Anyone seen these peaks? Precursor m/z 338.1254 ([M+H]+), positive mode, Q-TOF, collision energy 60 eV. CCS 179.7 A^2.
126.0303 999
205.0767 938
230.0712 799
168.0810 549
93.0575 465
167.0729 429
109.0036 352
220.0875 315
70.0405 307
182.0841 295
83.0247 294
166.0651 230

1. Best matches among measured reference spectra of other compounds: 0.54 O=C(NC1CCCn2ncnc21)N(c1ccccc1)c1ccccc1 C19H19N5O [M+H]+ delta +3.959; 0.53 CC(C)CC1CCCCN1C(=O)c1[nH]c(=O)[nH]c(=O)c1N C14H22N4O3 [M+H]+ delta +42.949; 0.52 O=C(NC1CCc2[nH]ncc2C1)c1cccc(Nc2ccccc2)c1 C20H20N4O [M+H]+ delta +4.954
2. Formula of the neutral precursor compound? C17H15N5O3
3. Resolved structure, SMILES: Nc1c(C(=O)Nc2ccccc2Nc2ccccc2)[nH]c(=O)[nH]c1=O
